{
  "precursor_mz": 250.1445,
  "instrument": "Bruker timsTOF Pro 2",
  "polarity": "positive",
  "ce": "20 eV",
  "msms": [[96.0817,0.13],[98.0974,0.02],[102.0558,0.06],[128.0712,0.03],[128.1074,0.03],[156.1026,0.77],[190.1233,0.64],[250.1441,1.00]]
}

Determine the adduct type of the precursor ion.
[M+H]+
What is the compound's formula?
C14H19NO3
Functional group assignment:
ester; methoxy; tertiary amine; benzene ring; pyrrolidine
Write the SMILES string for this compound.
C(Oc1ccccc1)C1CCCN1CC(=O)OC
